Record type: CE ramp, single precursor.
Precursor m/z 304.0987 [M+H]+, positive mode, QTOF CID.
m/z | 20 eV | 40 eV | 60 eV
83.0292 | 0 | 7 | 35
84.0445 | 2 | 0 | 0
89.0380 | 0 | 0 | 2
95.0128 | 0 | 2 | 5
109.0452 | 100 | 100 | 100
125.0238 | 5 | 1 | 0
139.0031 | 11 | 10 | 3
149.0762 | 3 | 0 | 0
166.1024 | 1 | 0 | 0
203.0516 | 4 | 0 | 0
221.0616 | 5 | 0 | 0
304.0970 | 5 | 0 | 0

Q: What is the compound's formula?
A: C16H14FNO4
Q: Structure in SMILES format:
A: O=C(O)c1ccc(C(=O)N(Cc2cccc(F)c2)C2CC2)o1
